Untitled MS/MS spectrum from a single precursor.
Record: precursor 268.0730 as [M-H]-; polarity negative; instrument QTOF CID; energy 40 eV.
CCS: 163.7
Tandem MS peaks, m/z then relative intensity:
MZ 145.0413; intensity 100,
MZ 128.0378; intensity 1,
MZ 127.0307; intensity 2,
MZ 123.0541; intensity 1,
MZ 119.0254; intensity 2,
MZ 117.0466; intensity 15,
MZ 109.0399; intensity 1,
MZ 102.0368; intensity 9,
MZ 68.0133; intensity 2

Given [M-H]-, one obtains M = 268.0730 + 1.0073 = 269.0803 Da.
Of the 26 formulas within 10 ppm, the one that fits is C14H11N3O3 (+0.9 ppm, RDBE 11).
Can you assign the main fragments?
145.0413 C8H5N2O-, loss of C6H5NO2
117.0466 C7H5N2-, loss of C7H5NO3
Fragment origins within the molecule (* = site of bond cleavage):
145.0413 *c1n[nH]c(=O)c2ccccc12
Record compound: N-[(furan-2-yl)methyl]-4-oxo-3,4-dihydrophthalazine-1-carboxamide [C14H11N3O3] O=C(NCc1ccco1)c1n[nH]c(=O)c2ccccc12
